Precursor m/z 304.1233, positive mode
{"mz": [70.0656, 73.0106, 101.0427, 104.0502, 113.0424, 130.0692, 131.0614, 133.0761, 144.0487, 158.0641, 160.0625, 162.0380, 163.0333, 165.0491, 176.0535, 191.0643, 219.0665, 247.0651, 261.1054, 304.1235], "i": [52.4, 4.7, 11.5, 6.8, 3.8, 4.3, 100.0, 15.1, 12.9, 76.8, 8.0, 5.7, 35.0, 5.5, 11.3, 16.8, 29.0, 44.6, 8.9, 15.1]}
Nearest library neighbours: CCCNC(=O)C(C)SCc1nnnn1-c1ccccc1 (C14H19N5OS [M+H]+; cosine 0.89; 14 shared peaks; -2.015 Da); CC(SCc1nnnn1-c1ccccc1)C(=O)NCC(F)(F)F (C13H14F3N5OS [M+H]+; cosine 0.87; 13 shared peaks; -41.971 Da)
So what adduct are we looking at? [M+H]+
Mass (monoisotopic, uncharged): 303.1154
Composition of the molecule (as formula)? C14H17N5OS
Main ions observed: 247.0651 C11H11N4OS+, 158.0641 C7H12NOS+, 70.0656 C4H8N+
What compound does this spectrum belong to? 2-{[(1-phenyl-1H-1,2,3,4-tetrazol-5-yl)methyl]sulfanyl}-N-(prop-2-en-1-yl)propanamide
Connectivity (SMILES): C=CCNC(=O)C(C)SCc1nnnn1-c1ccccc1
Which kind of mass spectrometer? Bruker timsTOF Pro 2
CE: 20 eV
CCS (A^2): 170.7
